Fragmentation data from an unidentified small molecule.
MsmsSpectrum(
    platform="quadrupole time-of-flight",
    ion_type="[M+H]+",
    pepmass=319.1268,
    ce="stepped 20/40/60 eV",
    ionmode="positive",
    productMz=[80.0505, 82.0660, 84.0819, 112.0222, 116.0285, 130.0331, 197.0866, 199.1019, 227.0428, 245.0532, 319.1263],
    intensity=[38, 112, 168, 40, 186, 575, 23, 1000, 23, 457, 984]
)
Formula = C12H22N4O2S2
Smiles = Cc1nsc(NC2CCN(S(=O)(=O)C(C)(C)C)CC2)n1
